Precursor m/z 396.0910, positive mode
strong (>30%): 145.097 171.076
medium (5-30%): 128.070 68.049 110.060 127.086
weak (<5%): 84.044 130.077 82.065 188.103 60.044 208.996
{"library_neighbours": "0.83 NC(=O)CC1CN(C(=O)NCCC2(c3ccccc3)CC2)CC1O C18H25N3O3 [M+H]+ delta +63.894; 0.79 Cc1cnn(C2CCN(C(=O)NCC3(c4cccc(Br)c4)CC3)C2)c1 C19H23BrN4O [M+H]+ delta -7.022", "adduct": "[M+H]+", "formula": "C17H22BrN3O3", "smiles": "C1(CC(N)=O)CN(C(=O)NCC2(c3cccc(Br)c3)CC2)CC1O", "instrument": "Orbitrap ID-X", "collision_energy": "NCE 30"}
